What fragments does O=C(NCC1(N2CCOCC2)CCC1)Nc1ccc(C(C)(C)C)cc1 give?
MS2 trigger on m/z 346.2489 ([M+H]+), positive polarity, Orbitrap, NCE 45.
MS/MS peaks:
high [over 30%]: 84.081 / 154.123
mid [5 to 30%]: 67.054 / 88.076 / 197.129 / 259.181 / 171.149 / 126.091
low [up to 5%]: 346.249 / 42.034
